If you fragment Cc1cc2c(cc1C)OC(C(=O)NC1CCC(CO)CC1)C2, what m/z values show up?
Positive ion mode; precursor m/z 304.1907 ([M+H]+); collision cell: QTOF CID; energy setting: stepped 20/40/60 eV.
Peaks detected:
304.191	45	C18H26NO3+
286.180	8	C18H24NO2+
192.102	45	C11H14NO2+
147.081	100	C10H11O+
119.086	70	C9H11+
95.086	34	C7H11+
91.055	16	C7H7+
67.054	8	C5H7+
Ion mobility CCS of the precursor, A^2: 178.5
